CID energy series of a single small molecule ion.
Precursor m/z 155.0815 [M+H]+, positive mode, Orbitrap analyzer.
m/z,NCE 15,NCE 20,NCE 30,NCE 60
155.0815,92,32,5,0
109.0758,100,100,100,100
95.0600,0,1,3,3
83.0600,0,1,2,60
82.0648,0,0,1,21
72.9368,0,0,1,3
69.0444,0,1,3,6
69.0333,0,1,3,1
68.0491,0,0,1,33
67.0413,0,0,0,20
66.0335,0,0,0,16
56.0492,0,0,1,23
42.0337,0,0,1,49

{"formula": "C7H10N2O2", "smiles": "Cc1ccnn1C(C)C(=O)O"}
